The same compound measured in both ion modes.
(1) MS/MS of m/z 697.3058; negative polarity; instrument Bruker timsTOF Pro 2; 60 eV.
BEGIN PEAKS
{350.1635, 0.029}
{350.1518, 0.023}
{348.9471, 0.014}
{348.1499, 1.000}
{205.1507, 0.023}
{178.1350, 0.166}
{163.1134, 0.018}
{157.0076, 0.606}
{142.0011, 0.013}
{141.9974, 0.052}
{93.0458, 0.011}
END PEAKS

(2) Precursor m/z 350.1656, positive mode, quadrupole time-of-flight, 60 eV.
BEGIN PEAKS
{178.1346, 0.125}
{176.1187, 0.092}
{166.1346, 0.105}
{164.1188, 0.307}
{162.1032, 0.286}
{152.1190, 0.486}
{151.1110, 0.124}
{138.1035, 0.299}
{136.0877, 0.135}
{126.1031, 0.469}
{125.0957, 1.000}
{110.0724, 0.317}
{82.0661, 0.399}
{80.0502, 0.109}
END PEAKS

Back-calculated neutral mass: 349.1565 from 697.3058 as [2M-H]-; 349.1583 from 350.1656 as [M+H]+.
- MolecularFormula: C16H23N5O2S
- Main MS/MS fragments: from the [M+H]+ precursor, 164.1188 C9H14N3+; 152.1190 C8H14N3+; 126.1031 C6H12N3+; 110.0724 C5H8N3+; 82.0661 C5H8N+
- Any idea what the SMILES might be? CC(C)c1nc(CC2CCN(S(=O)(=O)c3cccnc3)CC2)n[nH]1
